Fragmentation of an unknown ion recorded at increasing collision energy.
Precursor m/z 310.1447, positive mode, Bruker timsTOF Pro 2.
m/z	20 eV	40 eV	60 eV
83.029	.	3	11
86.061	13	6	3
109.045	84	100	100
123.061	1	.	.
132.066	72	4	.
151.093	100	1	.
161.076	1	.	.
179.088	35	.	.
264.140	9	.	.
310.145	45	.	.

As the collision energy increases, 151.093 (C10H12F+) gives way to 109.045 (C7H6F+) as the dominant ion.
{"adduct": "[M+H]+", "fragments": "179.088 C11H12FO+, 151.093 C10H12F+, 132.066 C5H10NO3+, 109.045 C7H6F+, 86.061 C4H8NO+", "formula": "C16H20FNO4", "smiles": "C(=O)(C(C)CCc1ccccc1F)N1CCOC(C(=O)O)C1", "name": "4-[4-(2-fluorophenyl)-2-methylbutanoyl]morpholine-2-carboxylic acid"}
